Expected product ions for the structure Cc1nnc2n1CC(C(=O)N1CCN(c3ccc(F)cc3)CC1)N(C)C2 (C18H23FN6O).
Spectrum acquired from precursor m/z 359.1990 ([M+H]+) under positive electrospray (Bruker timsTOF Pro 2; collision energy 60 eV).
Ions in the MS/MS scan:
# abundant (over 30%)
151.0988 / 110.0721
# less abundant (5 to 30%)
138.0724 [C8H9FN+] / 84.0569 [C3H6N3+] / 134.0722 / 149.0831 / 136.0566 [C8H7FN+] / 122.0409 [C7H5FN+] / 83.0619 [C4H7N2+] / 82.0661 [C5H8N+] / 96.0567 / 150.0721 [C9H9FN+]
CCS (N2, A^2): 190.5
